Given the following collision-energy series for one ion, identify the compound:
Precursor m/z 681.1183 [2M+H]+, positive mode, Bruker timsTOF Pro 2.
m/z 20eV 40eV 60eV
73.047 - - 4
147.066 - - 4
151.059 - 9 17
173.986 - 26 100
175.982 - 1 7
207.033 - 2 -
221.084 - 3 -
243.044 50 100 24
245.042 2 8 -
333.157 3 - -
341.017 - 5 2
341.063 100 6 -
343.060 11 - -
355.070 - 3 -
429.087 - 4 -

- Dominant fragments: 243.044 C9H11N2O4S+; 173.986 C5H4NO4S+; 151.059 C9H11S+
- Top-ranked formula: C14H16N2O4S2
- Resolved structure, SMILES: Cc1ccc(C2CCCN2C(=O)c2coc(S(N)(=O)=O)c2)s1
- Molecule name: 4-[2-(5-methylthiophen-2-yl)pyrrolidine-1-carbonyl]furan-2-sulfonamide
